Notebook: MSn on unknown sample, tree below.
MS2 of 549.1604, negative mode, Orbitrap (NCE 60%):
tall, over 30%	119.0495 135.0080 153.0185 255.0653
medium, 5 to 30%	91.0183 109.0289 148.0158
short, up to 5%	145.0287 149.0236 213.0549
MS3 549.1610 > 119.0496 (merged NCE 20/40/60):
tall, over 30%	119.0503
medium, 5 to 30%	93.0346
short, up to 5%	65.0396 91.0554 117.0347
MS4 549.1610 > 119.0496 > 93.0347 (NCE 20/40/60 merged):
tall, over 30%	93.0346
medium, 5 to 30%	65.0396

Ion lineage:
C26H29O13- -(C18H22O12)-> C8H7O- -(C2H2)-> C6H5O-
- So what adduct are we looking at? [M-H]-
- Neutral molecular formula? C26H30O13
- Identify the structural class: Phenylpropanoids and polyketides / Flavonoids
- What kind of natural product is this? Shikimates and Phenylpropanoids > Flavonoids
- Structure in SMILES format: Oc1cc(OC2OC(CO)C(O)C(O)C2OC2OCC(O)(CO)C2O)ccc1C(=O)C=Cc1ccc(O)cc1
- State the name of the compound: Licraside
- What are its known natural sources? Glycyrrhiza uralensis, Glycyrrhiza inflata, Glycyrrhiza glabra and others
